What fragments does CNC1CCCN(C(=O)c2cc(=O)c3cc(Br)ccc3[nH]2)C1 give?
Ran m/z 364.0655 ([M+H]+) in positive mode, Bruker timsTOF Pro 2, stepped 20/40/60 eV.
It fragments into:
221.956 <100> "C9H5BrNO+",
364.066 <86> "C16H19BrN3O2+",
84.082 <50> "C5H10N+",
346.056 <49> "C16H17BrN3O+",
333.024 <39> "C15H14BrN2O2+",
193.961 <20> "C8H5BrN+",
280.993 <11> "C11H10BrN2O2+",
239.966 <10>,
249.950 <8> "C10H5BrNO2+",
166.950 <8>,
115.043 <5> "C8H5N+",
262.981 <4> "C11H8BrN2O+",
278.977 <4> "C11H8BrN2O2+"
